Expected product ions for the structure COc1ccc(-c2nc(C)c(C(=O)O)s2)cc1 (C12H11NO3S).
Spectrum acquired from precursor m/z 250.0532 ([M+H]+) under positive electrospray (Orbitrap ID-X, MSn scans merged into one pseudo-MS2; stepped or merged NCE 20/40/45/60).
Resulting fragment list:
m/e,Relative,annotation
207.0348,1.00,C10H9NO2S+
163.0449,0.60,C9H9NS+
250.0528,0.56,C12H12NO3S+
92.0494,0.47,
65.0385,0.46,C5H5+
69.9871,0.42,
118.0650,0.41,
70.9949,0.36,
206.0634,0.32,C11H12NOS+
77.0385,0.22,C6H5+
95.0491,0.21,C6H7O+
72.0027,0.21,
